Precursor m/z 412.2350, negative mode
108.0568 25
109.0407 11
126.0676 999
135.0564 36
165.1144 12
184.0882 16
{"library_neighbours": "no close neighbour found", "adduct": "[M-H]-", "formula": "C22H31N5O3", "fragments": "135.0564 C7H7N2O-; 126.0676 C5H8N3O-", "rdbe": "10", "smiles": "CC(C)(NC(=O)c1ccccc1)c1noc(CCCNC(=O)NC2CCCCC2)n1", "name": "N-[2-(5-{3-[(cyclohexylcarbamoyl)amino]propyl}-1,2,4-oxadiazol-3-yl)propan-2-yl]benzamide", "instrument": "Bruker timsTOF Pro 2", "collision_energy": "60 eV", "ccs": "212.4"}
